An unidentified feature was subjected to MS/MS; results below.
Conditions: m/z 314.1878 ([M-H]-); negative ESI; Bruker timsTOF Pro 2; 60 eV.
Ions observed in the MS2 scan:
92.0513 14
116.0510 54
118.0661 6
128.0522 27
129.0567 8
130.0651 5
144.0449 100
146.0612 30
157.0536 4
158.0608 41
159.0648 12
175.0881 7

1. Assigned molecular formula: C18H25N3O2
2. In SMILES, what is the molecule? CCCC1(CNC(=O)NCC2CC(=O)Nc3ccccc32)CC1
